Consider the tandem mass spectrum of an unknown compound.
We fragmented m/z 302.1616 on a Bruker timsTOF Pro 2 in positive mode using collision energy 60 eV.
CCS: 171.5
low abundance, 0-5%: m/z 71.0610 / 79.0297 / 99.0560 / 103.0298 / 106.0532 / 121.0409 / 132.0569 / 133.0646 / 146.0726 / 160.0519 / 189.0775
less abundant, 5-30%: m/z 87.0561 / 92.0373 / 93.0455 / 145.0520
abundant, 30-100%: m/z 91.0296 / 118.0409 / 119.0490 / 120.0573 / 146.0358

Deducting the [M+H]+ adduct from the precursor gives 302.1616 - 1.0073 = 301.1543 Da.
23 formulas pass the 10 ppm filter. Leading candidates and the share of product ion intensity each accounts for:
C15H19N5O2 +1.5 ppm, 100%
C12H20FN5O3 -2.3 ppm, 100%
C13H24N3O3P -4.0 ppm, 99%
C10H20ClN9 +4.3 ppm, 97%
C14H24ClN3O2 -4.6 ppm, 75%
Tie-break: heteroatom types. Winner C15H19N5O2 (+1.5 ppm, RDBE 9); runner-up C12H20FN5O3 needs more element kinds.
MS2 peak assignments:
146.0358 C7H4N3O+, loss of C8H16N2O
145.0520 C7H5N4+, loss of C8H15NO2
120.0573 C6H6N3+, loss of C9H14N2O2
118.0409 C6H4N3+, loss of C9H16N2O2
93.0455 C5H5N2+, loss of C10H15N3O2
92.0373 C5H4N2+, loss of C10H16N3O2
91.0296 C5H3N2+, loss of C10H17N3O2
87.0561 C3H7N2O+, loss of C12H13N3O
71.0610 C3H7N2+, loss of C12H13N3O2
Fragment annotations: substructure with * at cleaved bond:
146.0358 *C(=O)c1cnc2cccnn12
120.0573 *c1cnc2cccnn12
118.0409 *c1cnc2cccnn12
Output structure C1(CC(C)C)C(=O)NCCN1C(=O)c1cnc2cccnn12, formula C15H19N5O2.
Similar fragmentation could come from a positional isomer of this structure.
